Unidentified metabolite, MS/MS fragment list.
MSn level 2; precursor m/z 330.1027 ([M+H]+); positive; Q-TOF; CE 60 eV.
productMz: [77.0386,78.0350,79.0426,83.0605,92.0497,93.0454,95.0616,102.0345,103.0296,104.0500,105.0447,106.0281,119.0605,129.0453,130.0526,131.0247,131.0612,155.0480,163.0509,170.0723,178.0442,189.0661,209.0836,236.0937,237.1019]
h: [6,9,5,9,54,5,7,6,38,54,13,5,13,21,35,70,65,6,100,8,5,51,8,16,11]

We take [M+H]+, so the intact neutral weighs 330.1027 - 1.0073 = 329.0954 Da.
formula_candidates=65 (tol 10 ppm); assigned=C15H15N5O2S; error=+2.4 ppm; rdbe=11
Candidate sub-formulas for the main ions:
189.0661 C10H9N2O2+, loss of C5H7N3S
163.0509 C8H7N2O2+, loss of C7H9N3S
131.0612 C8H7N2+, loss of C7H9N3O2S
131.0247 C7H3N2O+, loss of C8H13N3OS
130.0526 C8H6N2+, loss of C7H10N3O2S
Portions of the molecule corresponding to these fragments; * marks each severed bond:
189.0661 *Cc1cn2cccc(C(=O)OC)c2n1
163.0509 *OC(=O)c1cccn2cc(*)nc12
131.0612 *Cc1cn2cccc(*)c2n1
130.0526 *Cc1cn2cccc(*)c2n1
Everything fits COC(=O)c1cccn2cc(CSc3nc(C)cc(N)n3)nc12, a C15H15N5O2S molecule.
